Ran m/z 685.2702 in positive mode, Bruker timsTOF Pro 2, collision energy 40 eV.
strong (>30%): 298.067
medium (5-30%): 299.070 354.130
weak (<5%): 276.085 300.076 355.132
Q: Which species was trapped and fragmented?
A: [2M+Na]+
Q: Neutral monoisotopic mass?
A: 331.1395
Q: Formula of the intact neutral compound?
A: C16H20F3NO3
